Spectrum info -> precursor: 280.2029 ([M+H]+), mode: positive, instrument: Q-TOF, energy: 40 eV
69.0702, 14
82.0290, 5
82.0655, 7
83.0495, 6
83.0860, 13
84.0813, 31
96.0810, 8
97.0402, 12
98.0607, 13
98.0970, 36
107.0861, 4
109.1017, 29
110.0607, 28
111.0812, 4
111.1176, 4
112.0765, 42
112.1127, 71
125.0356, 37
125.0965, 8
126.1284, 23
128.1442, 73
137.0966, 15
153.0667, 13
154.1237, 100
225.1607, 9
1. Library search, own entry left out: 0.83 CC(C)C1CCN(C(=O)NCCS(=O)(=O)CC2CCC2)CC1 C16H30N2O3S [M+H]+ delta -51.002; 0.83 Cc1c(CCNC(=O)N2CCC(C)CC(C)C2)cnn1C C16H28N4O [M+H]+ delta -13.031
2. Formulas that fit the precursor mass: C12H26FN3O3 (-0.7 ppm), C14H30ClNO2 (-3.2 ppm), C15H25N3O2 (+3.4 ppm), C8H22FN9O (+8.9 ppm), C10H23F2N7 (-9.6 ppm); 9 CHNOPSFCl formulas within 10 ppm
3. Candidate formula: C15H25N3O2
4. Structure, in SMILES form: CCc1cc(CNC(=O)N2CCCC(C)(C)CC2)on1
